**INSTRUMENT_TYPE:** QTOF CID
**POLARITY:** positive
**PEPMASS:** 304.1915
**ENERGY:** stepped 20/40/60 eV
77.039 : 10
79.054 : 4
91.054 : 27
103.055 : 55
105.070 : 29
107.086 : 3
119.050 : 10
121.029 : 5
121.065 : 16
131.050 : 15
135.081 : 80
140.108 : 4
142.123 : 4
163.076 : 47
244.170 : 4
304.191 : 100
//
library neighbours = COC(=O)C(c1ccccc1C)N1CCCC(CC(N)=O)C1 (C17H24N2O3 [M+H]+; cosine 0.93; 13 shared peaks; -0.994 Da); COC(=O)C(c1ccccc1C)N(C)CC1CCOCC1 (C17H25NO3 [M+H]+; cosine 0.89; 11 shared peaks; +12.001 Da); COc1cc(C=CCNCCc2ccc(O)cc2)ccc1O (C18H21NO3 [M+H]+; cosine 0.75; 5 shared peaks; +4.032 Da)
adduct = [M+H]+
formula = C18H25NO3
fragments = 163.076 C10H11O2+, 135.081 C9H11O+, 103.055 C8H7+
diagnostic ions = 91.054 = benzyl/tropylium, 77.039 = phenyl
groups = ester, methoxy, tertiary amine, benzene ring, piperidine
smiles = COC(=O)C(c1ccccc1C)N1CCC2OCCCC2C1
